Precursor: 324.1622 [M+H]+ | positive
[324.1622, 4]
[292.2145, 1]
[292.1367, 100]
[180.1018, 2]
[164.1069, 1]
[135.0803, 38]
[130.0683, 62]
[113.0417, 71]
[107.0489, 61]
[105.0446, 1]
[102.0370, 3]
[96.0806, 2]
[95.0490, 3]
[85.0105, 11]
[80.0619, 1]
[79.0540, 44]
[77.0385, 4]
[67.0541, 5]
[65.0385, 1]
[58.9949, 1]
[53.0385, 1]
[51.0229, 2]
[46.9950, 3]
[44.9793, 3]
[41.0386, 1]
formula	C17H25NO3S
smiles	C(NC(=O)Cc1ccc(OCC)cc1)C1(OC)CCSCC1
name	2-(4-Ethoxyphenyl)-N-[(4-methoxythian-4-yl)methyl]acetamide
instrument	Orbitrap ID-X, MSn scans merged into one pseudo-MS2
collision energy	stepped or merged NCE 15/20/40/60
